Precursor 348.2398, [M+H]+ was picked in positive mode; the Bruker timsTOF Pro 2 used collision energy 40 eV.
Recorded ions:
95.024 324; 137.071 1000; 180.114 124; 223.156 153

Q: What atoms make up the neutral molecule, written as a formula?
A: C18H29N5O2
Q: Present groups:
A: amide, urea, piperazine, pyrazole
Q: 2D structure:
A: CC(C)n1ccc(C(=O)N2CCN(C(=O)NC3CCCCC3)CC2)n1
